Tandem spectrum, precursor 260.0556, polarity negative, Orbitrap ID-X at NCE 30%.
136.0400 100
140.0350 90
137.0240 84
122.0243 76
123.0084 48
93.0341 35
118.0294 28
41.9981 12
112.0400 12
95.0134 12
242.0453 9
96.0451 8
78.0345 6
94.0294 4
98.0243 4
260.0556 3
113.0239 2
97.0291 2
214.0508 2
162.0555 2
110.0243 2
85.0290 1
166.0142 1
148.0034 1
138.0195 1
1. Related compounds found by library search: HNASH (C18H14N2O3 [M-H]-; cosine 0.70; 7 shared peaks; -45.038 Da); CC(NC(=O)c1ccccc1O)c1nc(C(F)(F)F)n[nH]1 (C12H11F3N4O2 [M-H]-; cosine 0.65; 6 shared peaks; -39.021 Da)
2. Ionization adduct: [M-H]-
3. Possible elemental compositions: C7H12N5O4P (+0.7 ppm), C6H14ClF2N5S (+0.9 ppm), C11H13F2NO2S (-2.4 ppm), C13H11NO5 (-3.2 ppm); 9 CHNOPSFCl formulas within 5 ppm
4. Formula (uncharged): C13H11NO5
5. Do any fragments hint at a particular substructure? 41.9981 = cyanate
6. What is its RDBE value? 9
7. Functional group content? amide, ketone, phenol, alcohol, benzene ring, epoxide
8. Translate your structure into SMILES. O=C(NC1=CC(=O)C2OC2C1O)c1ccccc1O
9. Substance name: (+)-DHMEQ
